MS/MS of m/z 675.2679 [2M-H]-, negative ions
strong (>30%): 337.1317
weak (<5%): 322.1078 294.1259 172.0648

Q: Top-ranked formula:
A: C18H18N4O3
Q: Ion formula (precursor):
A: C36H35N8O6-
Q: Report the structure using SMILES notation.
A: CN(Cc1cccc(=O)[nH]1)C(=O)c1ccc2c(c1)[nH]c(=O)n2C1CC1
Q: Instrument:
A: Bruker timsTOF Pro 2
Q: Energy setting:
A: 20/40/60 eV combined
Q: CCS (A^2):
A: 251.4
